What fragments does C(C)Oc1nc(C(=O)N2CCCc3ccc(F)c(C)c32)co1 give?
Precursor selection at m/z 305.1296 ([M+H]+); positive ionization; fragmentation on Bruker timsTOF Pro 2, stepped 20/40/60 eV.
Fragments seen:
INTENSE [30-100%]: 112.003 [C4H2NO3+] 138.072 [C8H9FN+] 166.103 [C10H13FN+] 277.099 [C14H14FN2O3+] 305.130 [C16H18FN2O3+]
MODERATE [5-30%]: 140.035 [C6H6NO3+] 150.072 [C9H9FN+] 164.087 [C10H11FN+] 165.095 [C10H12FN+] 205.078 [C11H10FN2O+] 206.095 233.109 [C13H14FN2O+]
Collision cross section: 166.1
